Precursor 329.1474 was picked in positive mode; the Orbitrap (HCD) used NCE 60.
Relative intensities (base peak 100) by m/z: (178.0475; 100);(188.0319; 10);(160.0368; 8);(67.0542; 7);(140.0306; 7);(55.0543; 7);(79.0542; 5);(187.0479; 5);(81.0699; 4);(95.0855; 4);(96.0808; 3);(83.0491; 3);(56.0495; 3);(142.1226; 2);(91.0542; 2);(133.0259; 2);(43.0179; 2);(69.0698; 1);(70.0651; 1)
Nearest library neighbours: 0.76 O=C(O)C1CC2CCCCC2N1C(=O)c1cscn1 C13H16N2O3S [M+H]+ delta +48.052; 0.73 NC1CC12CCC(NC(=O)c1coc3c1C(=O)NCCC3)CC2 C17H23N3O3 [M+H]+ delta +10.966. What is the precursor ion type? [M+H]+. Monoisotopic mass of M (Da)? 328.1399. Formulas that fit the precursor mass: C16H19F3N2O2 (+0.8 ppm), C9H19F3N8S (-1.3 ppm), C8H22Cl2N10 (-1.4 ppm); 28 CHNOPSFCl formulas within 5 ppm. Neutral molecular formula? C16H19F3N2O2. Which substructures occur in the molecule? amide, pyridine, trifluoromethyl. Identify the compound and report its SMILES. O=C(Cc1cc(C(F)(F)F)ccn1)N1CC(C2CCOCC2)C1.
